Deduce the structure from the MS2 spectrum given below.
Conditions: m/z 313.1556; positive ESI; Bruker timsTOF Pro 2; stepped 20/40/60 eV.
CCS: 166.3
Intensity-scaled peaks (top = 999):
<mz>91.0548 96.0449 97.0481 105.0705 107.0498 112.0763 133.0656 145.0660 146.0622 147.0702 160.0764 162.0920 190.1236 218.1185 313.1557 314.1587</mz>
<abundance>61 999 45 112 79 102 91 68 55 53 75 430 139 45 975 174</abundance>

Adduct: [M+H]+
Formula: C18H20N2O3
Smiles: CC(Oc1cccnc1)C(=O)N1Cc2ccccc2OCC1C
